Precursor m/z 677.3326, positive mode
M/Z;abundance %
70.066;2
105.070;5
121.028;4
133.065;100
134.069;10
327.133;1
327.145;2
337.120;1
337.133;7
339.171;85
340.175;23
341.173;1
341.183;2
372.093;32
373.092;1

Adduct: [2M+H]+
Formula: C20H22N2O3
Precursor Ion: C40H45N4O6+
Smiles: Cc1cccc(C(=O)N2CCN(C(=O)c3cccc(O)c3)CC2)c1C
Instrument: Bruker timsTOF Pro 2
Collision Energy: 20/40/60 eV combined
Ccs: 252.1
